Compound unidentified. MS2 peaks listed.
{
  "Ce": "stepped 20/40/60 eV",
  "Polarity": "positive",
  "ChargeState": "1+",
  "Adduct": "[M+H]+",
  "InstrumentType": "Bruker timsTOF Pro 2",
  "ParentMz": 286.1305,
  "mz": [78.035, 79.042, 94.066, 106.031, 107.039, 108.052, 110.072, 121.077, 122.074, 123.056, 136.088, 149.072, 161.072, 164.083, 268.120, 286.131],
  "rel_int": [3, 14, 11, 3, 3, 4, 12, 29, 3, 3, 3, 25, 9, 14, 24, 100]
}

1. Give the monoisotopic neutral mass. 285.1226
2. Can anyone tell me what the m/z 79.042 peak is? C5H5N+
3. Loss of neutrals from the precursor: H2O (water) to 268.120
4. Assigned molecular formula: C14H15N5O2
5. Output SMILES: Cn1cc(N2CCC(NC(=O)c3ccncc3)C2=O)cn1
